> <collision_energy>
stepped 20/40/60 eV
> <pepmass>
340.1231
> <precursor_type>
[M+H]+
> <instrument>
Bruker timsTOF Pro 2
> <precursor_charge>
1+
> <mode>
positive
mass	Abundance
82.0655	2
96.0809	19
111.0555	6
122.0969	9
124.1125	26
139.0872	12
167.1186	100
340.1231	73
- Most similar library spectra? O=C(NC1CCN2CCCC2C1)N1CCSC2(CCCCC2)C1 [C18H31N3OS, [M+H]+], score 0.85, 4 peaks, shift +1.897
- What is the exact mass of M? 339.1150
- What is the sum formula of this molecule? C16H19ClFN3O2
- Fragment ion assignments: 124.1125 C8H14N+; 122.0969 C8H12N+; 96.0809 C6H10N+
- Identify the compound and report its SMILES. O=C(Nc1cc(Cl)ccc1F)C(=O)NC1CCN2CCCCC12
